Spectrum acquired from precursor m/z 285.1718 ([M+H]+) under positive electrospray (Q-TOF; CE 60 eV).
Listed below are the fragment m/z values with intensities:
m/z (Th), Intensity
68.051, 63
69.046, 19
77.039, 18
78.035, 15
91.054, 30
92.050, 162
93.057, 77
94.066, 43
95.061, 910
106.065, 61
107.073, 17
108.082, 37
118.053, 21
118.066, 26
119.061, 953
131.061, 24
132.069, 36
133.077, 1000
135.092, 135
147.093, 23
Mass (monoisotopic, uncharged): 284.1637
Interpreted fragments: 135.092 C8H11N2+, 133.077 C8H9N2+, 119.061 C7H7N2+, 106.065 C7H8N+, 95.061 C5H7N2+, 93.057 C6H7N+, 92.050 C6H6N+, 68.051 C4H6N+
The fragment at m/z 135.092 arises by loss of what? C8H10N2O
Neutral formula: C16H20N4O
DBE: 9
2D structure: Cc1c[nH]nc1CN1CC(C)C(=O)N(C)c2ccccc21
